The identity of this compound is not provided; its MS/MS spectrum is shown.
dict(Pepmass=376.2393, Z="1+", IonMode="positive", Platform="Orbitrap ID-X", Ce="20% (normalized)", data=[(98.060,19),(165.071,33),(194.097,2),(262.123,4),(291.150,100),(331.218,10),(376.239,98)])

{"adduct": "[M+H]+", "formula": "C21H30FN3O2", "smiles": "NC(=O)C1(N2CCCCC2)CCN(CCCC(=O)c2ccc(F)cc2)CC1", "name": "Pipamperone"}
